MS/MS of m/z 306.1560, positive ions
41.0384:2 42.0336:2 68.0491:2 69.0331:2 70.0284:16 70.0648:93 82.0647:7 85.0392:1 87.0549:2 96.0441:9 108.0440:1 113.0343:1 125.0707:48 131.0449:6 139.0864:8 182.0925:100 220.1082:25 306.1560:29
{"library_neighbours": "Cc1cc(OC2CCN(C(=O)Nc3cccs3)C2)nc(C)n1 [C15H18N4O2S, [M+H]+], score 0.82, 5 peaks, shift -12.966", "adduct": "[M+H]+", "formula": "C14H19N5O3", "fragments": "220.1082 C11H14N3O2+; 182.0925 C8H12N3O2+; 139.0864 C7H11N2O+; 125.0707 C6H9N2O+; 96.0441 C5H6NO+; 82.0647 C5H8N+; 70.0648 C4H8N+; 70.0284 C3H4NO+", "diagnostic_ions": "70.0648 = pyrrolinium (proline/pyrrolidine immonium)", "smiles": "Cc1cc(C)nc(OC2CCN(C(=O)N3CCNC3=O)C2)n1", "instrument": "Orbitrap ID-X", "collision_energy": "stepped or merged NCE 20/30/60"}
